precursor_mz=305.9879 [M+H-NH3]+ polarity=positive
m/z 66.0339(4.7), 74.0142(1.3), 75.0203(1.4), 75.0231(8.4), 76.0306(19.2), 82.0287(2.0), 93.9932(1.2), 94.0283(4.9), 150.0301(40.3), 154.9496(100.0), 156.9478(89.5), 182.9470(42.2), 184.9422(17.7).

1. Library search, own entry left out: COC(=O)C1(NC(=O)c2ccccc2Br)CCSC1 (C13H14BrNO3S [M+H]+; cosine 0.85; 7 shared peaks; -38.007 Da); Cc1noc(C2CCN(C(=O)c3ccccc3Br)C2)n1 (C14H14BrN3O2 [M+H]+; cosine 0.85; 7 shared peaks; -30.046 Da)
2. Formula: C12H11BrN4O2
3. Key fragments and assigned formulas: 154.9496 C6H4Br+; 150.0301 C6H4N3O2+; 76.0306 C6H4+
4. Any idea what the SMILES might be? Cn1cc(C(N)=O)c(NC(=O)c2ccc(Br)cc2)n1
5. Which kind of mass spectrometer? Bruker timsTOF Pro 2
6. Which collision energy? 60 eV
7. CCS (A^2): 156.2
